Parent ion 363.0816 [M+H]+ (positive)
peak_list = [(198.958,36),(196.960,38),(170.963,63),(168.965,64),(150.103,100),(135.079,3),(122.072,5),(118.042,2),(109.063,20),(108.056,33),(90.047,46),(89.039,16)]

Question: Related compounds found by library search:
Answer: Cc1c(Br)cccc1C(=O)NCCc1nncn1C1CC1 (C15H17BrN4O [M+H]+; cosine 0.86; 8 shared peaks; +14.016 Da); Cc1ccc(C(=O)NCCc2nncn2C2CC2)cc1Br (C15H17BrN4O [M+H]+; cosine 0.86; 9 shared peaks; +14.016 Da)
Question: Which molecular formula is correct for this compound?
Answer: C16H19BrN4O
Question: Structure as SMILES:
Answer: Cc1cccc(Br)c1C(=O)NCCc1nnc2n1CCCC2
Question: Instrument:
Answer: Bruker timsTOF Pro 2
Question: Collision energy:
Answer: 60 eV
Question: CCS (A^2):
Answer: 174.1
